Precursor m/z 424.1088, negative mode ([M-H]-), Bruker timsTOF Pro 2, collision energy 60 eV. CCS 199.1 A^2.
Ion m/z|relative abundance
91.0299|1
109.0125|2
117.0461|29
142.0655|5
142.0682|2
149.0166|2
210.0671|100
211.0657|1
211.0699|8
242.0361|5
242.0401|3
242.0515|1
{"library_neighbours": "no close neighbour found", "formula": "C20H19N5O4S", "fragments": "210.0671 C12H8N3O-", "smiles": "O=C(CSc1nnc(-c2ccco2)n1-c1ccccc1)NC(=O)CN1CCCC1=O", "name": "N-(2-{[5-(furan-2-yl)-4-phenyl-4H-1,2,4-triazol-3-yl]sulfanyl}acetyl)-2-(2-oxopyrrolidin-1-yl)acetamide"}
